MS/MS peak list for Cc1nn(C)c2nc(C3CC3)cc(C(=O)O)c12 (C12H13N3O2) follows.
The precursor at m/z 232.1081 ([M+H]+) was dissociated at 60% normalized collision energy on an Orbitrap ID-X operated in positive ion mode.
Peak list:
> 30 % | 79.0540; 91.0541; 95.0490; 104.0493; 105.0446; 106.0650; 116.0494; 117.0572; 118.0650; 119.0602; 131.0602 [C8H7N2+]; 132.0680; 134.0599; 146.0712 [C8H8N3+]; 148.0868 [C8H10N3+]; 160.0869 [C9H10N3+]; 171.0789 [C10H9N3+]; 172.0868 [C10H10N3+]; 186.1025 [C11H12N3+]; 216.0766 [C11H10N3O2+]
